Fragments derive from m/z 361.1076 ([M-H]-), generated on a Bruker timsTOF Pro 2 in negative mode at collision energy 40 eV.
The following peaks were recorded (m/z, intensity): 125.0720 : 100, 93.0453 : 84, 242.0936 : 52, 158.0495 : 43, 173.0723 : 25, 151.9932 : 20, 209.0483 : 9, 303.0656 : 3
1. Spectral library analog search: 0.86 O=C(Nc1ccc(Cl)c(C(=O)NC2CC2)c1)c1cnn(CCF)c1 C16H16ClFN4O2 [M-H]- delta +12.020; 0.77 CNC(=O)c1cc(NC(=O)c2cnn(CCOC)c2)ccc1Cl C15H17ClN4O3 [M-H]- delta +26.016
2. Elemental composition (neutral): C17H19ClN4O3
3. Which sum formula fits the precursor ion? C17H18ClN4O3-
4. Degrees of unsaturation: 10
5. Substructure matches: amide, methoxy, benzene ring, pyrazole, aryl chloride
6. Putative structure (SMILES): O=C(Nc1ccc(Cl)c(C(=O)NC2CC2)c1)c1cnn(CCOC)c1
